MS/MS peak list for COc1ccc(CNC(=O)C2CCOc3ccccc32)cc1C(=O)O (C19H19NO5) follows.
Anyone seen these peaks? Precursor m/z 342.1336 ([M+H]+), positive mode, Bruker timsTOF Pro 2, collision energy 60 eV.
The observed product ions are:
intense [above 30% of base peak] | 77.039; 105.034; 133.029
moderate [5-30%] | 105.071; 133.066; 165.055
faint [below 5%] | 79.055; 91.055
